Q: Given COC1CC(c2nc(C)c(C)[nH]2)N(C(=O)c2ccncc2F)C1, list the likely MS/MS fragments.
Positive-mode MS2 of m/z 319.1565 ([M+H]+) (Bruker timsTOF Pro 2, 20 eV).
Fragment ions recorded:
    Peak m/z         Int.   Annotation
    123.0924          8.0
    124.0198          2.2     C6H3FNO+
    147.0924        100.0
    197.0729          7.2  C9H10FN2O2+
    223.0886          5.2 C11H12FN2O2+
    287.1309         17.8  C15H16FN4O+
    319.1573         63.5 C16H20FN4O2+
